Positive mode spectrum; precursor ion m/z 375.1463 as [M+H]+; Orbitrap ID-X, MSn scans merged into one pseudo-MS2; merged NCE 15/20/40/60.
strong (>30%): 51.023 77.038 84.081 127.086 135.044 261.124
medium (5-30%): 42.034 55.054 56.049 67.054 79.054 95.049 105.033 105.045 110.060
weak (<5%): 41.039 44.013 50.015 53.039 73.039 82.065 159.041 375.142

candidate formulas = C18H19FN4O4 (0.0 ppm), C14H23F4N2O3P (+2.1 ppm), C21H26O2S2 (+4.3 ppm); 55 CHNOPSFCl formulas within 5 ppm
formula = C18H19FN4O4
fragments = 135.044 C8H7O2+, 127.086 C6H11N2O+, 84.081 C5H10N+
groups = urea, benzene ring, piperidine, pyrimidine, aryl fluoride
smiles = O=C(NCc1ccc2c(c1)OCO2)N1CCCC(Oc2ncc(F)cn2)C1
